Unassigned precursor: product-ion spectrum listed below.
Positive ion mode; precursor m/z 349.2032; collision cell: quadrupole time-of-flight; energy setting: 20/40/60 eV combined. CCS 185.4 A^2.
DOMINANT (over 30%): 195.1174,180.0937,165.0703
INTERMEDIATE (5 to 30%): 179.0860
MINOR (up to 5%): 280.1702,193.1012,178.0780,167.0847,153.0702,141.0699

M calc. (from [M+H]+): 349.2032 - 1.0073 = 348.1959 Da
32 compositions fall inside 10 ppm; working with C21H24N4O (+2.6 ppm; RDBE 12).
Annotated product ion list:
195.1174 C15H15+, loss of C6H10N4O
180.0937 C14H12+, loss of C7H13N4O
179.0860 C14H11+, loss of C7H14N4O
Bond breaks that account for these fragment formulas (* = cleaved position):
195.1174 *C(c1ccccc1)c1ccc(C)c(C)c1
The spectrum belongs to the C21H24N4O compound Cc1ccc(C(NC(=O)CCCn2cncn2)c2ccccc2)cc1C.
